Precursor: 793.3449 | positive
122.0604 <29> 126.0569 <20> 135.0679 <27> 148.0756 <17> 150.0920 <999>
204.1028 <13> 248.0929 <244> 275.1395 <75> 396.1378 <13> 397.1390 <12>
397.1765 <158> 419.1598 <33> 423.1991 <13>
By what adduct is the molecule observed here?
[2M+H]+
neutral_monoisotopic_mass:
396.1685
What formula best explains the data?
C22H24N2O5
Candidate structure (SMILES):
CCOc1ccccc1N1CC(C(=O)N2CCOc3cc(O)ccc3C2)CC1=O
Instrument:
Bruker timsTOF Pro 2
Which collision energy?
60 eV
CCS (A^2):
269.5
